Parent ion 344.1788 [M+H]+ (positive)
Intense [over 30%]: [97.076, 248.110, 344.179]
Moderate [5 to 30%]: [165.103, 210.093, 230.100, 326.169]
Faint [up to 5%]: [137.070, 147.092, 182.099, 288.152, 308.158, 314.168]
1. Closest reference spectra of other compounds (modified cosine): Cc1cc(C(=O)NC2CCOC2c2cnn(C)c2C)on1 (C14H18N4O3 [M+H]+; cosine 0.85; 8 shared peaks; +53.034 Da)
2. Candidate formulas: C16H23F2N3O3 (+2.3 ppm), C16H23F6N (-5.7 ppm), C15H31ClFNO2S (-9.6 ppm), C15H31Cl2NO3 (+10.0 ppm); 43 CHNOPSFCl formulas within 10 ppm
3. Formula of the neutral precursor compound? C16H23F2N3O3
4. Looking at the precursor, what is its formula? C16H24F2N3O3+
5. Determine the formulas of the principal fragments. 326.169 C16H22F2N3O2+, 248.110 C11H16F2NO3+, 230.100 C11H14F2NO2+, 210.093 C8H14F2NO3+, 97.076 C5H9N2+
6. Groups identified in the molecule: amide, alcohol, pyrazole
7. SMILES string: Cc1c(C2OCCC2NC(=O)C(F)(F)C2(O)CCCC2)cnn1C
8. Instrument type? Bruker timsTOF Pro 2
9. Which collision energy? 20 eV
10. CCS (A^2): 180.9
